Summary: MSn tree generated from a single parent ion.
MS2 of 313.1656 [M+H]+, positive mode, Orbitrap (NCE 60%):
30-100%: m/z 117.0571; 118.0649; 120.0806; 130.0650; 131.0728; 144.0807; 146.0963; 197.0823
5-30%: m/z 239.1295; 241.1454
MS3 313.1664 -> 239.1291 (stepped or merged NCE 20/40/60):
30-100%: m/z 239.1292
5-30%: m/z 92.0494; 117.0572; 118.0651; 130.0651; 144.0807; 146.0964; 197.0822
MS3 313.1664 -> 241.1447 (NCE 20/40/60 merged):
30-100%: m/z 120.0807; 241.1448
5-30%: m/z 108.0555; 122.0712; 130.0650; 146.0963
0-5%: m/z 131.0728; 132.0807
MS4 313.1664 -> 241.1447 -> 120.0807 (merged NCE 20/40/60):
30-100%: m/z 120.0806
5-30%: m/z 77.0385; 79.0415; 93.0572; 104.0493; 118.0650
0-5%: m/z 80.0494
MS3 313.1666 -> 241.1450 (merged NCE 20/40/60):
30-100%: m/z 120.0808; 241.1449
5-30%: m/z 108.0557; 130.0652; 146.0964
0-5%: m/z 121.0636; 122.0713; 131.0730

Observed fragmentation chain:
C17H21N4O2+ -(C3H6O2)-> C14H15N4+
C17H21N4O2+ -(C3H4O2)-> C14H17N4+ -(C6H7N3)-> C8H10N+
Question: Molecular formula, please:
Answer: C17H20N4O2
Question: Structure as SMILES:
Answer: c1cnccc1C1CCCN(c2ccnc(C(=O)OCC)n2)C1
